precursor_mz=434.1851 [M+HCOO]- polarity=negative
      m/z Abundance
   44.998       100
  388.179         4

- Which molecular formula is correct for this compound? C21H28ClN3O2
- Assigned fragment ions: 388.179 C21H27ClN3O2-
- Candidate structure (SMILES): CC1CN(C(=O)C2CC23CCNCC3)CCN1C(=O)Cc1cccc(Cl)c1
- Instrument: Orbitrap ID-X
- Which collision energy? 15% (normalized)
